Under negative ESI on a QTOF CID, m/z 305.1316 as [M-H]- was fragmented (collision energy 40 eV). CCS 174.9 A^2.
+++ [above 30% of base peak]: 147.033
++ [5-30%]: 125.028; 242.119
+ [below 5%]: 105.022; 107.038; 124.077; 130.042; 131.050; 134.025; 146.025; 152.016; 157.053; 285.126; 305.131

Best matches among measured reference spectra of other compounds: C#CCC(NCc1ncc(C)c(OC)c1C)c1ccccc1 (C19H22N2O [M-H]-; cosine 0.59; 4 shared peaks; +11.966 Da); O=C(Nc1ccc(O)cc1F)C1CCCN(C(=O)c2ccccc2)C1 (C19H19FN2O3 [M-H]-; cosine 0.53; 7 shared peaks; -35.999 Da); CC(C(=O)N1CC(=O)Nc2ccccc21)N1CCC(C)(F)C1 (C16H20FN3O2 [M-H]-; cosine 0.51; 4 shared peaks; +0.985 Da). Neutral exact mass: 306.1380. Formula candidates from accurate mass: C11H22F4N2OS (-0.1 ppm), C17H23O3P (+1.3 ppm), C7H21F2N6O3P (+2.6 ppm), C16H19FN2O3 (+3.0 ppm), C12H18N8S (+4.5 ppm); 34 CHNOPSFCl formulas within 10 ppm. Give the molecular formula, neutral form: C16H19FN2O3. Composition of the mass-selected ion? C16H18FN2O3-. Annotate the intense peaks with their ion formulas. 285.126 C16H17N2O3-, 125.028 C6H4FNO-, 124.077 C7H10NO-, 107.038 C6H5NO-, 105.022 C6H3NO-. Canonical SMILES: CC(C)(C)c1cnc(CCC(=O)Nc2ccc(O)cc2F)o1.
